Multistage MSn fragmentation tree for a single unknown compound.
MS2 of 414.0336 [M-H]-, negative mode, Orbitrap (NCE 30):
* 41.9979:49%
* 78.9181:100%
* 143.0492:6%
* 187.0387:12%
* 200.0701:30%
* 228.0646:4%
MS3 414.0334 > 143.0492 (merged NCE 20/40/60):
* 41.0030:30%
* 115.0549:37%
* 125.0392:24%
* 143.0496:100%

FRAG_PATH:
C20H17BrNO4- -(C10H10BrNO3)-> C10H7O-
Formula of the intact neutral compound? C20H18BrNO4
Annotation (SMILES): COc1ccc(Br)c(C(=O)NCC(O)c2ccc(-c3ccco3)cc2)c1
Identify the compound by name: 2-bromo-N-{2-[4-(furan-2-yl)phenyl]-2-hydroxyethyl}-5-methoxybenzamide
